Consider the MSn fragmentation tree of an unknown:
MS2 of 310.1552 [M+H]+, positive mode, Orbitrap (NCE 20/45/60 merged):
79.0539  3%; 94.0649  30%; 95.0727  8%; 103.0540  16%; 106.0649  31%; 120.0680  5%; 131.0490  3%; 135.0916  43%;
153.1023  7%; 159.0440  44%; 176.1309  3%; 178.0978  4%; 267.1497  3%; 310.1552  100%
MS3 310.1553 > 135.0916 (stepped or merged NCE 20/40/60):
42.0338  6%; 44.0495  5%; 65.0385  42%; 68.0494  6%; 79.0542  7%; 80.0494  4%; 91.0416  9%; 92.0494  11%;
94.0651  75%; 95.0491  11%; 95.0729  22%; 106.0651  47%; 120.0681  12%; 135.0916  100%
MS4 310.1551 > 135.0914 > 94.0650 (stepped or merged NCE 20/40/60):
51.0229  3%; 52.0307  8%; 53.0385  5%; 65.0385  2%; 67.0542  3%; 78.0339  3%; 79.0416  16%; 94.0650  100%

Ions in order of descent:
C18H20N3O2+ -(C10H9NO2)-> C8H11N2+ -(C2H3N)-> C6H8N+
Formula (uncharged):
C18H19N3O2
What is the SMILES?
Cc1c(C(=O)NCc2cccc(N(C)C)n2)oc2ccccc12
